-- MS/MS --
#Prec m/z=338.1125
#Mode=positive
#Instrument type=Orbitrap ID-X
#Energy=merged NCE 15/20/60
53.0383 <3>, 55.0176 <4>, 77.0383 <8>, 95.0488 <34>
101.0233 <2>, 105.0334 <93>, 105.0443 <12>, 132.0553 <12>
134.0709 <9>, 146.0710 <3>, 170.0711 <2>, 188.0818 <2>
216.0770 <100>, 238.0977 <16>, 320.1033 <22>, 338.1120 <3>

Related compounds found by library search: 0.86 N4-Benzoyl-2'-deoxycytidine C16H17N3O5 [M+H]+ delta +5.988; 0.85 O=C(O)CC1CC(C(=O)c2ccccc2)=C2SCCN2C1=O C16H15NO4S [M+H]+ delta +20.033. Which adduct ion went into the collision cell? [M+H]+. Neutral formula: C18H15N3O4. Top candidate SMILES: O=C(O)CCC(=O)Nc1ccc2c(cnn2C(=O)c2ccccc2)c1.
